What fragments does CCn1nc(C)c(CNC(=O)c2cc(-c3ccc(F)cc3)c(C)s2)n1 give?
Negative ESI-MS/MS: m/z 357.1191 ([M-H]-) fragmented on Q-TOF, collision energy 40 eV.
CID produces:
Peak m/z	intensity
191.034	100
190.026	42
189.018	8
171.027	8
164.010	3
159.061	10
